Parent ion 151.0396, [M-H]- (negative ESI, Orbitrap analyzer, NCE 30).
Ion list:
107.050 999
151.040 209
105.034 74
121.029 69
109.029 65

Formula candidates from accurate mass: C6H10F2S (-1.7 ppm), C3H9ClN4O (+2.6 ppm), C8H8O3 (-3.1 ppm)
Determine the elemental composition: C8H8O3
Peak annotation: 121.029 C7H5O2-, 107.050 C7H7O-, 105.034 C7H5O-
Losses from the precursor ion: CH2O (formaldehyde) to 121.029, CO2 (carbon dioxide) to 107.050, CH2O2 (formic acid (or H2O + CO)) to 105.034
Class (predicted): Benzenoids > Benzene and substituted derivatives > Benzoic acids and derivatives
Which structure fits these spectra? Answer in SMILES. c1(C(=O)O)ccccc1CO
Name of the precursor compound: 2-(HYDROXYMETHYL)BENZOIC ACID
